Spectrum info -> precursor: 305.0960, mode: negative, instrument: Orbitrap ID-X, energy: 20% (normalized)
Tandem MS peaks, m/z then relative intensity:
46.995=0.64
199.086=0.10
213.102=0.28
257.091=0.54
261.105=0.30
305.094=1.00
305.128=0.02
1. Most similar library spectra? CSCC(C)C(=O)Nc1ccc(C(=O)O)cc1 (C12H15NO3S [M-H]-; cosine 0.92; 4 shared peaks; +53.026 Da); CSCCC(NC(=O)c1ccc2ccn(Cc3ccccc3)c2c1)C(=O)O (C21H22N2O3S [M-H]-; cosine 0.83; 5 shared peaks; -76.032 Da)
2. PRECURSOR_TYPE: [M-H]-
3. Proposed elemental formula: C15H18N2O3S
4. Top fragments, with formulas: 261.105 C14H17N2OS-; 257.091 C14H13N2O3-; 213.102 C13H13N2O-; 199.086 C12H11N2O-; 46.995 CH3S-
5. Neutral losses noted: CO2 (carbon dioxide) to 261.105, CH4S (methanethiol) to 257.091
6. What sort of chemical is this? Organic acids and derivatives > Carboxylic acids and derivatives
7. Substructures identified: carboxylic acid, amide, thioether, benzene ring, indole
8. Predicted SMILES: CSCCC(NC(=O)c1ccc2ccn(C)c2c1)C(=O)O
9. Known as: EiM08-36790
